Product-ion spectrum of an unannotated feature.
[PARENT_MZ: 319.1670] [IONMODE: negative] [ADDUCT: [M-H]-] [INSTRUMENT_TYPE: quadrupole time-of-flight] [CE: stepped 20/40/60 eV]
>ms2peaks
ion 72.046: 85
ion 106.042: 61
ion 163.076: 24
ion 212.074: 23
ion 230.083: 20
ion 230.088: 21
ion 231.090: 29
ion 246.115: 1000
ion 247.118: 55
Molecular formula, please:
C17H24N2O4
Best-matching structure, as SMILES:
CNC(=O)CC1(O)CCCN(C(=O)c2ccc(C)c(OC)c2)C1
Exam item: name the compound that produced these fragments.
2-[3-hydroxy-1-(3-methoxy-4-methylbenzoyl)piperidin-3-yl]-N-methylacetamide
